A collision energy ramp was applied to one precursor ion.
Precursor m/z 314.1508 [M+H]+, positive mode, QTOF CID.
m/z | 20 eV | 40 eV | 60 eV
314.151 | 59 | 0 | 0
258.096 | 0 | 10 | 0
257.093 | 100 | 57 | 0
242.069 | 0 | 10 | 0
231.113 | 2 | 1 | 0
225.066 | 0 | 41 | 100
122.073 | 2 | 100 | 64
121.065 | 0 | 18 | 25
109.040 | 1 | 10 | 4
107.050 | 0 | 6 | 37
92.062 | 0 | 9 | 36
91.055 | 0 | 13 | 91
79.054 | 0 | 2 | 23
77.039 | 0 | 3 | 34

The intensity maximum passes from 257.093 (C14H13N2O3+) at low energy to 225.066 (C13H9N2O2+) at high energy.
Fragments: 257.093 C14H13N2O3+; 225.066 C13H9N2O2+; 122.073 C6H8N3+; 121.065 C8H9O+; 109.040 C5H5N2O+; 107.050 C7H7O+; 92.062 C7H8+; 91.055 C7H7+
Formula: C17H19N3O3
Name: 1-[6-(2-methoxy-4-methylphenoxy)pyridin-3-yl]-3-(prop-2-en-1-yl)urea
Smiles: C=CCNC(=O)Nc1ccc(Oc2ccc(C)cc2OC)nc1
